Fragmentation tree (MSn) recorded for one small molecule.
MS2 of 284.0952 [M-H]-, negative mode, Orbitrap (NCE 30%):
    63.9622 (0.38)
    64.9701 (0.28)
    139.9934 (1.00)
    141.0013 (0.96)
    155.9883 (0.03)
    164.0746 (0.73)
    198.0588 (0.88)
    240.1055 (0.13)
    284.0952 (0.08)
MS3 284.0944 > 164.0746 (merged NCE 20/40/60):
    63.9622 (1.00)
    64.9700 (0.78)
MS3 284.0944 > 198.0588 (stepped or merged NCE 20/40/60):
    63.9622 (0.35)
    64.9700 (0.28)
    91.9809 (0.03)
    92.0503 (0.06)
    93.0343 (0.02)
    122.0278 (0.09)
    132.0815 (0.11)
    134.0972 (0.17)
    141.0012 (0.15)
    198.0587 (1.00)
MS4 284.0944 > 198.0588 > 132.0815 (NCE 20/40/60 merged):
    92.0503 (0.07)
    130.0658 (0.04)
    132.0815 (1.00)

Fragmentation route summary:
C13H18NO4S- -(C7H4O2)-> C6H14NO2S-
C13H18NO4S- -(C4H6O2)-> C9H12NO2S-
FORMULA	C13H19NO4S
SMILES	CCCN(CCC)S(=O)(=O)c1ccc(C(=O)O)cc1
NAME	probenecid
